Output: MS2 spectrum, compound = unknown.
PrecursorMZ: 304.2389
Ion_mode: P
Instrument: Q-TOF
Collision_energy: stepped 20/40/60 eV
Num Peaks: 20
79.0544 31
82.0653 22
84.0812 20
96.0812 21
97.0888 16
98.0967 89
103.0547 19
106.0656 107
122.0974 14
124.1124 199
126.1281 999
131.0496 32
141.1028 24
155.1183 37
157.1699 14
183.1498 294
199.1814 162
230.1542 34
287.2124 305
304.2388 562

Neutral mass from [M+H]+: 304.2389 - 1.0073 = 303.2316 Da.
Entry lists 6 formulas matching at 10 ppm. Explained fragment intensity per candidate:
C18H29N3O +1.9 ppm, 99%
C15H30FN3O2 -1.9 ppm, 78%
C15H33N3OS -9.3 ppm, 78%
Note: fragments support C18H29N3O best. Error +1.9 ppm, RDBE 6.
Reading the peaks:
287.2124 C18H27N2O+, loss of ammonia (H3N)
230.1542 C15H20NO+, loss of C3H10N2
199.1814 C11H23N2O+, loss of C7H7N
183.1498 C10H19N2O+, loss of C8H11N
155.1183 C8H15N2O+, loss of C10H15N
126.1281 C8H16N+, loss of C10H14N2O
124.1124 C8H14N+, loss of C10H16N2O
106.0656 C7H8N+, loss of C11H22N2O
98.0967 C6H12N+, loss of C12H18N2O
The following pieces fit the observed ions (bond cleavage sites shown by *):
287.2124 *C(CC(=O)N(C)C1CCN(CC)CC1C)c1ccccc1
199.1814 *CC(=O)N(C)C1CCN(CC)CC1C
183.1498 *C(=O)N(C)C1CCN(CC)CC1C
155.1183 *C(=O)N(C)C1CCN(*)CC1C
The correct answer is 3-amino-N-(1-ethyl-3-methylpiperidin-4-yl)-N-methyl-3-phenylpropanamide, C18H29N3O, SMILES CCN1CCC(N(C)C(=O)CC(N)c2ccccc2)C(C)C1.
